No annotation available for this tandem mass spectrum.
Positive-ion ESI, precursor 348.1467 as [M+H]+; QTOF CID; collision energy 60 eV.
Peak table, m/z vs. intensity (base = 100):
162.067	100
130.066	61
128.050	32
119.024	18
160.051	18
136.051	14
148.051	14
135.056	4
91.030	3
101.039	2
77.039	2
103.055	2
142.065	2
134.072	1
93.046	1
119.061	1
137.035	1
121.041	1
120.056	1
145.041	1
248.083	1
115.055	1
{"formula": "C19H17N5O2", "name": "N-[6-(3-oxopiperazin-1-yl)pyridin-3-yl]quinoline-2-carboxamide", "smiles": "O=C1CN(c2ccc(NC(=O)c3ccc4ccccc4n3)cn2)CCN1"}
